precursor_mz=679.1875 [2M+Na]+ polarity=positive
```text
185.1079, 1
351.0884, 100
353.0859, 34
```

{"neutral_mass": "328.0990", "formula": "C15H18ClFN2O3", "smiles": "NC(=O)C1(CNC(=O)Cc2c(F)cccc2Cl)CCOCC1", "instrument": "Bruker timsTOF Pro 2", "collision_energy": "40 eV", "ccs": "247.8"}
